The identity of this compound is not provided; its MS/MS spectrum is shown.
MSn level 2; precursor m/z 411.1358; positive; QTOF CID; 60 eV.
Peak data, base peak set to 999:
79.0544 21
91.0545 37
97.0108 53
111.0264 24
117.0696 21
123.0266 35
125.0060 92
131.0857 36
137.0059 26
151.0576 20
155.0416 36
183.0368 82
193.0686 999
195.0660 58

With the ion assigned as [M+H]+, the free molecule has mass 411.1358 - 1.0073 = 410.1285.
Only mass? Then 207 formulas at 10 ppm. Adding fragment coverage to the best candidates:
C15H19FN8O3S +0.1 ppm, 100%
C17H22F4N2O3S -0.5 ppm, 100%
C19H20F2N2O6 -1.0 ppm, 100%
C20H21F3N2O2S +2.3 ppm, 100%
Both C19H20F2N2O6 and C20H21F3N2O2S rationalize the MS/MS pattern to the same extent, and the correct formula is C20H21F3N2O2S (+2.3 ppm, RDBE 10).
Fragment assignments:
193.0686 C11H13OS+, loss of C9H9F3N2O
183.0368 C8H5F2N2O+, loss of C12H17FOS
155.0416 C7H5F2N2+, loss of C13H17FO2S
125.0060 C6H5OS+, loss of C14H17F3N2O
123.0266 C7H7S+, loss of C13H15F3N2O2
97.0108 C5H5S+, loss of C15H17F3N2O2
Rough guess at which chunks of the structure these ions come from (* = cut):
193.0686 *C(=O)c1cc2c(s1)CCCCCC2
Formula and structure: C20H21F3N2O2S; CC(=O)Nc1ccc(NC(=O)c2cc3c(s2)CCCCCC3)c(C(F)(F)F)c1
